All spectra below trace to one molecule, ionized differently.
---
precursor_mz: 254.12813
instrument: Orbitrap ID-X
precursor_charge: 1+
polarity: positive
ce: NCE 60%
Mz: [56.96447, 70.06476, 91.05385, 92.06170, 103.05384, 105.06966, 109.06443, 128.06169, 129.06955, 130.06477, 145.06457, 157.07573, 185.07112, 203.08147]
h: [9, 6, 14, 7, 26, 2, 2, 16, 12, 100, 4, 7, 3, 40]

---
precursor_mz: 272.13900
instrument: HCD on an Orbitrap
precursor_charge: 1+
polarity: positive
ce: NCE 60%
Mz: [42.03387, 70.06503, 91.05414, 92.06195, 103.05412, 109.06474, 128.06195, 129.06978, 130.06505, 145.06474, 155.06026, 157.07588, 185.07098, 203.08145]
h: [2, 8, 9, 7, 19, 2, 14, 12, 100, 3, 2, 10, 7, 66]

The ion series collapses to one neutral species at 271.1314 from 254.12813 as [M+H-H2O]+, 271.1317 from 272.13900 as [M+H]+.
Candidate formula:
C15H17N3O2
Major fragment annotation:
from the [M+H-H2O]+ precursor, 185.07112 C11H9N2O+, 157.07573 C10H9N2+, 92.06170 C7H8+, 91.05385 C7H7+, 70.06476 C4H8N+
Give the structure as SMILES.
Cc1ccc(-c2cc(C(=O)NC3(CO)CC3)[nH]n2)cc1
